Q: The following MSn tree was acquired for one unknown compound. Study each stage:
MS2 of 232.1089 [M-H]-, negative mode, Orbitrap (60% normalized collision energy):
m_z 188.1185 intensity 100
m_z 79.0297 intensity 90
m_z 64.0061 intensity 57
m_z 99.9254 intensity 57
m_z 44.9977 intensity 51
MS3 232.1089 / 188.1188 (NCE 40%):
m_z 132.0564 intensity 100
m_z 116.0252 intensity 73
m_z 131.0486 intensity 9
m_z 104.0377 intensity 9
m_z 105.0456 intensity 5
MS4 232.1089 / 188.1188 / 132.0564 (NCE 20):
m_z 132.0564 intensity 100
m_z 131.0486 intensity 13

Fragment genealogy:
C12H14N3O2-, minus CO2 gives C11H14N3-, minus C4H8 gives C7H6N3-
- Proposed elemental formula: C12H15N3O2
- Proposed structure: Cn1nc(C(C)(C)C)c2cc(C(=O)O)cnc21
